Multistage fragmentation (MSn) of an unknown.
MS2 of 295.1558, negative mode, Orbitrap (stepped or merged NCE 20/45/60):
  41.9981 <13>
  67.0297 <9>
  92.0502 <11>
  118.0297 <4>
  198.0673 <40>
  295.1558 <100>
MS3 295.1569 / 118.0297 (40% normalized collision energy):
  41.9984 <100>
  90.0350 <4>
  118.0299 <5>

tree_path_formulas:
C17H19N4O-, minus C10H15N3 gives C7H4NO-
ADDUCT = [M-H]-
FORMULA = C17H20N4O
SMILES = O=C(Nc1cccc(Cn2ccnc2)c1)N1C2CCC1CC2
